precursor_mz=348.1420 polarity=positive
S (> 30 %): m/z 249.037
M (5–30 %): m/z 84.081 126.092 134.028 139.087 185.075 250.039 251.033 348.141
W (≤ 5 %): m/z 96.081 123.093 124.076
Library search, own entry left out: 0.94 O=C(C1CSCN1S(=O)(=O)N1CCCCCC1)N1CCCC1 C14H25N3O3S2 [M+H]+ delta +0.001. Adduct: [M+H]+. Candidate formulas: C9H20F3N7O2S (-1.2 ppm), C14H25N3O3S2 (+2.9 ppm), C14H22FN3O4S (+9.3 ppm); 67 CHNOPSFCl formulas within 10 ppm. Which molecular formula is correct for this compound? C14H25N3O3S2. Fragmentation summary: 249.037 C8H13N2O3S2+, 185.075 C8H13N2OS+, 139.087 C7H11N2O+, 134.028 C4H8NO2S+, 126.092 C7H12NO+, 124.076 C7H10NO+, 123.093 C7H11N2+, 84.081 C5H10N+. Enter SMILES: CC1CCCCN1S(=O)(=O)N1CSCC1C(=O)N1CCCC1. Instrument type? Bruker timsTOF Pro 2. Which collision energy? 20/40/60 eV combined. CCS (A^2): 173.0.
